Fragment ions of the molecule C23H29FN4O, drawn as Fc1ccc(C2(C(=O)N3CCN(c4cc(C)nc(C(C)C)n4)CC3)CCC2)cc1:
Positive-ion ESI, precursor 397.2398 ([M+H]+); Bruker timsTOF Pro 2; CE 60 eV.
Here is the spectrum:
**Tall** 109.045, 121.045, 147.061, 164.119, 178.134, 218.098, 219.161, 369.209
Collision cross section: 194.7
